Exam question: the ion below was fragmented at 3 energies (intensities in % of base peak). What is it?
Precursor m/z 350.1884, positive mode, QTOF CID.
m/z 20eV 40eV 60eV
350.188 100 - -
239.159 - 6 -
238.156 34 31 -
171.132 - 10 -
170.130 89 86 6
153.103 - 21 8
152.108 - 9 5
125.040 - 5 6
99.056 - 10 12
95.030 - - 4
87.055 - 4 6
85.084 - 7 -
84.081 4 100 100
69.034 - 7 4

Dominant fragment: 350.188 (C18H25FN3O3+) at low energy, 84.081 (C5H10N+) at high energy.
{"adduct": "[M+H]+", "fragments": "238.156 C12H20N3O2+; 170.130 C8H16N3O+; 153.103 C8H13N2O+; 99.056 C4H7N2O+; 84.081 C5H10N+", "formula": "C18H24FN3O3", "smiles": "O=C(CCCOc1ccc(F)cc1)N1CCCC(N2CCNC2=O)C1"}
